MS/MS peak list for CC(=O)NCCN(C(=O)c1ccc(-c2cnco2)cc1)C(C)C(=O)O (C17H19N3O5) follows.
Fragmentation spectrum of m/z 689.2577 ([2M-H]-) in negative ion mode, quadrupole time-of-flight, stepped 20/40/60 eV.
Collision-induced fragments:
344.1260:999[C17H18N3O5-] 215.0817:249[C12H11N2O2-] 300.1364:78[C16H18N3O3-] 144.0456:40[C9H6NO-]
CCS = 257.2
